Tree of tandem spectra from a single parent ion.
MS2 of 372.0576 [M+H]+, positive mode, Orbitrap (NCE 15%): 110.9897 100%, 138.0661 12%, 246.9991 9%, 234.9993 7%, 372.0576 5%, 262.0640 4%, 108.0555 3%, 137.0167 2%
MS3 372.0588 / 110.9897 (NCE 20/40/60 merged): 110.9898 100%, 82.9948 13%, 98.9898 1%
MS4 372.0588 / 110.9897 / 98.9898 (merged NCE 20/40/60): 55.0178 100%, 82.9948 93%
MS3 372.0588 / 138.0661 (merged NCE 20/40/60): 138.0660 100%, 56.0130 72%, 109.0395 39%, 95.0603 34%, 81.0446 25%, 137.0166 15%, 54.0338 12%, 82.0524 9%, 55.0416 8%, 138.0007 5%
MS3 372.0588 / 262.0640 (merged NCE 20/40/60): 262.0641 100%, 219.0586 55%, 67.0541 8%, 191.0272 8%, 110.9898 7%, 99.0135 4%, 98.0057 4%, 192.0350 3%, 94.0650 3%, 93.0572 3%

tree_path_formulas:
C16H14N5O2S2+, minus C10H6N2OS2 gives C6H8N3O+
Formula	C16H13N5O2S2
Name	1-METHYL-N-({5-[3-(THIOPHEN-2-YL)-1,2,4-OXADIAZOL-5-YL]THIOPHEN-2-YL}METHYL)-1H-PYRAZOLE-5-CARBOXAMIDE
Smiles	Cn1nccc1C(=O)NCc1ccc(-c2nc(-c3cccs3)no2)s1
